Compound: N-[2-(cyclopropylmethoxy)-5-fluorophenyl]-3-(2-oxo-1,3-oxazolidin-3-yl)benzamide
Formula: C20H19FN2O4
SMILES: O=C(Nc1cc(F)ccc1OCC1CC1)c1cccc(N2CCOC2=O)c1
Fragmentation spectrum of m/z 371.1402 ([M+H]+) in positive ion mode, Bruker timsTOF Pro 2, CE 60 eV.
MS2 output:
(77.0389,21) [C6H5+]  (79.0546,20) [C6H7+]  (90.0341,7) [C6H4N+]  (91.0545,100)  (105.0336,16) [C7H5O+]
(106.0654,54) [C7H8N+]  (116.0496,15) [C8H6N+]  (117.0574,47) [C8H7N+]  (118.0648,24) [C8H8N+]  (134.0603,34) [C8H8NO+]
(162.0553,54) [C9H8NO2+]  (190.0506,29)
Collision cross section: 187.9
